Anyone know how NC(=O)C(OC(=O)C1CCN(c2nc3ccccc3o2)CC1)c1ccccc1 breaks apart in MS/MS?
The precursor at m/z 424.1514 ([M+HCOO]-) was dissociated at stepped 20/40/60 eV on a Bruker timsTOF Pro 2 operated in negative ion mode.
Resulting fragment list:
{107.0388, 2} [C6H5NO-]  {133.0403, 30} [C7H5N2O-]  {150.0557, 4} [C8H8NO2-]  {176.0337, 2} [C9H6NO3-]  {201.1037, 15} [C12H13N2O-]  {244.1087, 10} [C13H14N3O2-]  {244.1126, 4}  {245.0975, 3}  {378.1460, 100} [C21H20N3O4-]
CCS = 208.9
